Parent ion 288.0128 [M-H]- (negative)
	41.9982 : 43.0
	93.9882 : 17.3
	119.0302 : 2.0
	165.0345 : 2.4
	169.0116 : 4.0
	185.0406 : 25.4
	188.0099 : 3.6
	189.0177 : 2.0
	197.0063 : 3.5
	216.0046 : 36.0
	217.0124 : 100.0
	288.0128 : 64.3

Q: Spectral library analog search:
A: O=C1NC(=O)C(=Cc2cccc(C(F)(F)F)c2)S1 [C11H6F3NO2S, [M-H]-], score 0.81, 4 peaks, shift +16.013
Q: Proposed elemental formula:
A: C14H8FNO3S
Q: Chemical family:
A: Thiazolidines
Q: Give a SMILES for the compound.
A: O=C1NC(=O)C(=Cc2ccc(-c3ccc(F)cc3)o2)S1
Q: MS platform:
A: Orbitrap ID-X, MSn scans merged into one pseudo-MS2
Q: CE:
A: merged NCE 20/30/40/60
